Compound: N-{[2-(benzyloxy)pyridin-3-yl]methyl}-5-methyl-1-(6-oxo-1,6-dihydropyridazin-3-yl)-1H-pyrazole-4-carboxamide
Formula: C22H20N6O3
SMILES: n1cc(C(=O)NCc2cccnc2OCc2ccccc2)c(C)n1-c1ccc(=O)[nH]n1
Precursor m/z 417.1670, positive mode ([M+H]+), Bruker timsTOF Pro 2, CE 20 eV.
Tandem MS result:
High (> 30 %): 108.045 [C6H6NO+], 267.124, 417.168 [C22H21N6O3+]
Mid (5–30 %): 91.055 [C7H7+], 151.051 [C7H7N2O2+], 186.091 [C12H12NO+], 198.091 [C13H12NO+], 203.056 [C9H7N4O2+], 310.130
Low (≤ 5 %): 284.114, 293.104, 325.104 [C15H13N6O3+]
